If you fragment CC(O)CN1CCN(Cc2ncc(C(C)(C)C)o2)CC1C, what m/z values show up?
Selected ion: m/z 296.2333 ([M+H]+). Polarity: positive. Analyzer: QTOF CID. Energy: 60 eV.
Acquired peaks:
M/Z: 156.1265 112.0994 111.0921 100.0762 98.0830 97.0755 96.0806 84.0809 83.0607 82.0652 72.0810 70.0650
RelativeIntensity: 0.14 0.25 1.00 0.10 0.04 0.10 0.06 0.11 0.09 0.12 0.09 0.08
ann: [C8H16N2O+] [C6H12N2+] [C6H11N2+] [C5H10NO+] [C5H10N2+] [C5H9N2+] [C6H10N+] [C5H10N+] [C4H7N2+] [C5H8N+] [C4H10N+] [C4H8N+]
Collision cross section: 177.2
